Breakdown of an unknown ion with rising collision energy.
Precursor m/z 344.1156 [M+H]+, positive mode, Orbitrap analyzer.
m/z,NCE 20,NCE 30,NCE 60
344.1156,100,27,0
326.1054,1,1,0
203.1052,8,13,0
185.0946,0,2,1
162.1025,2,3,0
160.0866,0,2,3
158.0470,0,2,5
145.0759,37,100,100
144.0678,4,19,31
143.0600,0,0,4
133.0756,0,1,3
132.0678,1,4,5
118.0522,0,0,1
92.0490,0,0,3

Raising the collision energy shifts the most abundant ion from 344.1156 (C18H19ClN3O2+) to 145.0759 (C9H9N2+).
FRAGMENTS	203.1052 C11H13N3O+, 145.0759 C9H9N2+, 144.0678 C9H8N2+
FORMULA	C18H18ClN3O2
SMILES	Cc1cc(Cl)ccc1OCC(=O)NCCc1nc2ccccc2[nH]1
